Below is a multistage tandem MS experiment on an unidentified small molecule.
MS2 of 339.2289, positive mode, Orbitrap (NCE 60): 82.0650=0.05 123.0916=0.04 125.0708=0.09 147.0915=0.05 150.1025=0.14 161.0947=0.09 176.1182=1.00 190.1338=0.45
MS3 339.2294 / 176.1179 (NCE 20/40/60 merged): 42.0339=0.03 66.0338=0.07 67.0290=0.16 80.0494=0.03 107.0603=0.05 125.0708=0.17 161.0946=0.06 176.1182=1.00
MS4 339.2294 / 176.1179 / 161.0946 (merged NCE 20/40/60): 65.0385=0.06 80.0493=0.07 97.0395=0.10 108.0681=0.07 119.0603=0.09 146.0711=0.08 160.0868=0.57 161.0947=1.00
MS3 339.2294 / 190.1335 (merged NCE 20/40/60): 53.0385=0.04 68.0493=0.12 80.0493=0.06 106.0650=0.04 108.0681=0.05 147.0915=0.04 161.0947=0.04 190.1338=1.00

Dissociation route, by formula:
C19H27N6+, minus C9H13N3 gives C10H14N3+, minus CH3 gives C9H11N3+
C19H27N6+, minus C8H11N3 gives C11H16N3+
By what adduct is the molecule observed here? [M+H]+. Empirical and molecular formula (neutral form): C19H26N6. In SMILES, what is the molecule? Cc1cc(C)nc(N2CCN(c3nc(C4CC4)nc(C)c3C)CC2)n1.
